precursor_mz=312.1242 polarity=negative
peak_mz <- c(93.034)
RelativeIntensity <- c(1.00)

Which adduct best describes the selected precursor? [M-H]-. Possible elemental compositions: C18H19NO4 (+0.2 ppm), C16H21F2NOS (+0.9 ppm), C13H28ClNOS2 (+4.4 ppm); 18 CHNOPSFCl formulas within 5 ppm. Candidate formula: C18H19NO4. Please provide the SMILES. CCOC(=O)c1cccc(NC(=O)CCOc2ccccc2)c1. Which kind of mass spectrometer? Orbitrap ID-X. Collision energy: 60% (normalized).
